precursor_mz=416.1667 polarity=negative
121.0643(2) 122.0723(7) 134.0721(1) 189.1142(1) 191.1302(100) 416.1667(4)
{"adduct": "[M-H]-", "neutral_mass": "417.1732", "formula": "C21H25ClFN5O", "fragments": "191.1302 C10H15N4-, 122.0723 C6H8N3-", "smiles": "[nH]1nc(C2CCCN(C(=O)NCC3(c4ccc(F)cc4Cl)CC3)C2)nc1C1CC1", "instrument": "Bruker timsTOF Pro 2", "collision_energy": "stepped 20/40/60 eV", "ccs": "193.2"}
